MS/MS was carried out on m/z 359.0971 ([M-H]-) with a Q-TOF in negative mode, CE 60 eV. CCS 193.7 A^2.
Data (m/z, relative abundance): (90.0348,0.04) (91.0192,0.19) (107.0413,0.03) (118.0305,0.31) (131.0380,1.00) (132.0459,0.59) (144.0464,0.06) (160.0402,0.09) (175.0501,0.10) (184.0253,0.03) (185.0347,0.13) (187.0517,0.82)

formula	C19H18ClFN2O2
name	N-{[1-(3-chlorophenyl)cyclopropyl]methyl}-3-acetamido-4-fluorobenzamide
smiles	CC(=O)Nc1cc(C(=O)NCC2(c3cccc(Cl)c3)CC2)ccc1F
